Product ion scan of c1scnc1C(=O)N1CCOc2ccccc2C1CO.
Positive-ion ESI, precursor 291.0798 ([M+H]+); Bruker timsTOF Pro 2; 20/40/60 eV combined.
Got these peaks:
83.991 13
111.002 45
111.986 57
155.028 100
273.070 3
Collision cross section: 162.1
